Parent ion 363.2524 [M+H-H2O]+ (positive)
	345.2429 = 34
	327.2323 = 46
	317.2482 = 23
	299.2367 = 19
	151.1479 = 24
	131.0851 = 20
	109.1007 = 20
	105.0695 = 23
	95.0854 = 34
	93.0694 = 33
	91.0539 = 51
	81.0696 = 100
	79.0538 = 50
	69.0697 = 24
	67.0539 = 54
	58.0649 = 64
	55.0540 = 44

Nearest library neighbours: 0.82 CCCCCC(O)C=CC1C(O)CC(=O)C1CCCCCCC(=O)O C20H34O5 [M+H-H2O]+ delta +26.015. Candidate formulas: C20H38F2O2S (-1.0 ppm), C16H29FN10 (-1.0 ppm), C22H36O5 (-1.5 ppm); 13 CHNOPSFCl formulas within 5 ppm. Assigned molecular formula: C22H36O5. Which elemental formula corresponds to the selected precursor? C22H35O4+. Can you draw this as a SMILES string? CCCCC(C)CC(O)C=CC1C(O)CC(=O)C1CCCCC=CC(=O)O. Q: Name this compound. Limaprost. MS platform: Orbitrap ID-X. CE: NCE 15/20/60 merged.
